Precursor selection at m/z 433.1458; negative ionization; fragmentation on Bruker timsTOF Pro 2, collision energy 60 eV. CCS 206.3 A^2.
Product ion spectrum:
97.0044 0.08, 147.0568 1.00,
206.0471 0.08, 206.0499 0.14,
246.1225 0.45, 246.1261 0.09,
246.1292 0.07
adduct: [M+Cl]-
formula: C21H23FN4O3
smiles: CCCC(NC(=O)NCc1ccc(F)cc1)C(=O)Nc1ccc2oc(C)nc2c1
